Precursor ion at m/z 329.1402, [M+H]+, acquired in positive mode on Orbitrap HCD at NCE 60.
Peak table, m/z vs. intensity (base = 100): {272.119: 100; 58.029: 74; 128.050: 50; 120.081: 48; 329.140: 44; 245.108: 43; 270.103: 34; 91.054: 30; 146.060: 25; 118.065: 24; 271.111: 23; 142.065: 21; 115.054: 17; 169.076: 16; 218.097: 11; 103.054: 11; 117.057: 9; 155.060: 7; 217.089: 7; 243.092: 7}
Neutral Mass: 328.1324
Precursor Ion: C20H17N4O+
Formula: C20H16N4O
Rdbe: 15
Smiles: CNC(=O)c1ccc(-c2cnc3cnc(-c4ccccc4)cn23)cc1
Name: AZ32
